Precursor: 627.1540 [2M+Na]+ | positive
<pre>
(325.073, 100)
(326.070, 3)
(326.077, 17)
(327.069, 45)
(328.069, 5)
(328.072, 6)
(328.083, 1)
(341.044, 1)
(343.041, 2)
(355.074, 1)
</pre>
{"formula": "C16H15ClN2O2", "precursor_ion": "C32H30Cl2N4NaO4+", "instrument": "Bruker timsTOF Pro 2", "collision_energy": "20 eV", "ccs": "234.8"}
